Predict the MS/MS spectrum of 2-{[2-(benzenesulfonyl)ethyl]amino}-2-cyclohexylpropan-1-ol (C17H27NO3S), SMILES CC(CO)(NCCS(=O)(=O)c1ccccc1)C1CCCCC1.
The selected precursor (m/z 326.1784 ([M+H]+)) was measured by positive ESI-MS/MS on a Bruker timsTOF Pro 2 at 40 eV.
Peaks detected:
77.0401 170 C6H5+
79.0557 44 C6H7+
81.0711 238 C6H9+
123.1177 70 C9H15+
141.0011 495 C6H5O2S+
157.0324 51 C7H9O2S+
169.0328 164 C8H9O2S+
186.0590 999 C8H12NO2S+
